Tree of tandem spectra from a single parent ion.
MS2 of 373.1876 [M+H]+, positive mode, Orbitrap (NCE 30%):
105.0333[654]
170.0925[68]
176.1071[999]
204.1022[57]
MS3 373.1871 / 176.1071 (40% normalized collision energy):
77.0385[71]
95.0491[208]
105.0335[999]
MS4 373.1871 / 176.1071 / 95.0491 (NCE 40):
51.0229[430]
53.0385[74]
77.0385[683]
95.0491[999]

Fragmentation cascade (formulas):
C19H25N4O4+, minus C8H11N3O3 gives C11H14NO+, minus C5H7N gives C6H7O+
Formula	C19H24N4O4
Smiles	CC(C)C(NC(=O)c1ccccc1)C(=O)NCc1cc(=O)n(C)c(=O)n1C
